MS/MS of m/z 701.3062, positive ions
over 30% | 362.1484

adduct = [2M+Na]+
neutral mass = 339.1583
formula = C19H21N3O3
instrument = Bruker timsTOF Pro 2
collision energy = 20/40/60 eV combined
ccs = 250.0
